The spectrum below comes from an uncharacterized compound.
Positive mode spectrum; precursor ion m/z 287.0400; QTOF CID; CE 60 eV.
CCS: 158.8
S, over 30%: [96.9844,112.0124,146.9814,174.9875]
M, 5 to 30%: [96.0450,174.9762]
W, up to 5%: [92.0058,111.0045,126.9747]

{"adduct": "[M+H]+", "formula": "C12H9ClF2N2O2", "smiles": "Cc1cnc(CNC(=O)c2cc(F)c(F)cc2Cl)o1"}
